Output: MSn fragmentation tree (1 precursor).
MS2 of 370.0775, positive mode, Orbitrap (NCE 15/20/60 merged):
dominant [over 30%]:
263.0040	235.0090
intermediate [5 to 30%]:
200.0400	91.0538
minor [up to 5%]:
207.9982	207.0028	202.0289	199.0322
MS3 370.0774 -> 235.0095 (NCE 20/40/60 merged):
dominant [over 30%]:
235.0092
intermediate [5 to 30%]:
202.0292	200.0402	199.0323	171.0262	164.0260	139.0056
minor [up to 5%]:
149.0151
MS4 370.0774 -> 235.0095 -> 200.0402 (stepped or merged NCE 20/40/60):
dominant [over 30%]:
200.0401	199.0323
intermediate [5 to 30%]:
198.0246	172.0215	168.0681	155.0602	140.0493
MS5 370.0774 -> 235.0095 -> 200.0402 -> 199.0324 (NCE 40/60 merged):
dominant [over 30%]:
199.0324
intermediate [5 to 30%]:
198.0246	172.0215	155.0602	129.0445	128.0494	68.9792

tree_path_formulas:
C19H17ClN3OS+ -(C8H9NO)-> C11H8ClN2S+ -(Cl)-> C11H8N2S+ -(H)-> C11H7N2S+
Question: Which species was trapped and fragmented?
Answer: [M+H]+
Question: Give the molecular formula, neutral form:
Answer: C19H16ClN3OS
Question: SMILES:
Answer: O=C(CSc1ccc(-c2ccc(Cl)cc2)nn1)NCc1ccccc1
